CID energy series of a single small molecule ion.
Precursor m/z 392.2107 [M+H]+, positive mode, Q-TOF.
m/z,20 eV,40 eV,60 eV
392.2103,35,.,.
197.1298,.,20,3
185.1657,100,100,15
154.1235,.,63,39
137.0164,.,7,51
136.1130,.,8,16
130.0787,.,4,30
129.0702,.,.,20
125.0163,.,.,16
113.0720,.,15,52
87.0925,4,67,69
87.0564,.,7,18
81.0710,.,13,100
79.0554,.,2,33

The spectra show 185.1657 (C10H21N2O+) as the strongest signal at low energy, with 81.0710 (C6H9+) taking its place at high energy.
- Label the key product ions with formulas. 197.1298 C10H17N2O2+, 185.1657 C10H21N2O+, 154.1235 C9H16NO+, 137.0164 C8H6Cl+, 136.1130 C9H14N+, 130.0787 C10H10+, 129.0702 C10H9+, 125.0163 C7H6Cl+
- Anyone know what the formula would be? C21H30ClN3O2
- Proposed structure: CN1CCN(C(=O)NCC2(c3ccc(Cl)cc3)CC2)CCC12CCOCC2
